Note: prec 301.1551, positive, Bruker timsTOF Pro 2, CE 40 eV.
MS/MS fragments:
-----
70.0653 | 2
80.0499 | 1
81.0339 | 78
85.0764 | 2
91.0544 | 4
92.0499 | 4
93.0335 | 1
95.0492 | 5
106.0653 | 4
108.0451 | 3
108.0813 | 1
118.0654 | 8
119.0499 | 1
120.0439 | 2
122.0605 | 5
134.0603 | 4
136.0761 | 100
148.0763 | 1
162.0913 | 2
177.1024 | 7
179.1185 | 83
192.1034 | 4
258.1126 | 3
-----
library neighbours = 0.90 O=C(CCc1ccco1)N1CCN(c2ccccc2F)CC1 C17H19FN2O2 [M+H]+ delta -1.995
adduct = [M+H]+
candidate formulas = C17H20N2O3 (+1.4 ppm), C12H21ClN6O (+4.3 ppm), C12H26FO5P (-7.9 ppm); 33 CHNOPSFCl formulas within 10 ppm
formula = C17H20N2O3
fragments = 179.1185 C10H15N2O+; 136.0761 C8H10NO+; 81.0339 C5H5O+
name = 3-(furan-2-yl)-1-[4-(2-hydroxyphenyl)piperazin-1-yl]propan-1-one
smiles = O=C(CCc1ccco1)N1CCN(c2ccccc2O)CC1
